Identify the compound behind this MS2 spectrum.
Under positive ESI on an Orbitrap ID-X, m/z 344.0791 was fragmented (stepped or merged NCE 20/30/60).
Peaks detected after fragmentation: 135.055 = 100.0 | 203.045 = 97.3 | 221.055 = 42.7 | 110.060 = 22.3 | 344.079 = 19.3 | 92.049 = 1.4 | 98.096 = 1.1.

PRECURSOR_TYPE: [M+H]+. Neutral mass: 343.0724. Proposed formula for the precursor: C17H15ClN3O3+. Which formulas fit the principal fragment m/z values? 203.045 C10H7N2O3+, 135.055 C7H7N2O+. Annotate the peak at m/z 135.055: C7H7N2O+. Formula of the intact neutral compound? C17H14ClN3O3. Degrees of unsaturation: 12. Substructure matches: amide, phenol, benzene ring, pyridine, pyrimidine, aryl chloride. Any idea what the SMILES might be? Cc1ccn2c(=O)c(C(=O)NCc3ccccc3Cl)c(O)nc2c1.
